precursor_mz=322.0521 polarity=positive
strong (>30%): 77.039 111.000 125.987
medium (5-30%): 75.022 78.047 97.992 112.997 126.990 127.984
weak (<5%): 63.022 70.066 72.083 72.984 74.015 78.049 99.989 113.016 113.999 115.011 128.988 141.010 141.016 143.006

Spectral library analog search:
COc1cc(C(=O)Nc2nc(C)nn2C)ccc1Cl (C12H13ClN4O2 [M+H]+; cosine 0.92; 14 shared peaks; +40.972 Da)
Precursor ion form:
[M+H]+
Suggest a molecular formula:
C12H16ClNO5S
Structure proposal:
CCCN(CC(=O)O)S(=O)(=O)c1cc(OC)ccc1Cl
Instrument:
Bruker timsTOF Pro 2
Which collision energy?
60 eV
Collision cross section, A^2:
161.9
